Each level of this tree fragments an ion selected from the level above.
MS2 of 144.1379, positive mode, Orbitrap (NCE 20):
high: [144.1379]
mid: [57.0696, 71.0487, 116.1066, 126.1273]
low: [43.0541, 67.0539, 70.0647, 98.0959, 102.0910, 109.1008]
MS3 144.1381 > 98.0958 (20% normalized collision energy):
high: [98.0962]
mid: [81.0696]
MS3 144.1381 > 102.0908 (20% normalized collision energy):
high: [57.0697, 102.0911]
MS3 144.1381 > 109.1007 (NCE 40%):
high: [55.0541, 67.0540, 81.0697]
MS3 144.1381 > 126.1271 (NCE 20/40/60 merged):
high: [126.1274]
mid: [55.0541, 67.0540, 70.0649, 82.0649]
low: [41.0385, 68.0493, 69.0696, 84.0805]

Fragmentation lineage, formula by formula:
C8H18NO+ -(C2H6O)-> C6H12N+
C8H18NO+ -(C3H6)-> C5H12NO+
C8H18NO+ -(H5NO)-> C8H13+
C8H18NO+ -(H2O)-> C8H16N+
ADDUCT: [M+H]+
FORMULA: C8H17NO
CLASS: Organic acids and derivatives > Carboximidic acids and derivatives > Carboximidic acids
NAME: Valpromide
SMILES: CCCC(CCC)C(N)=O
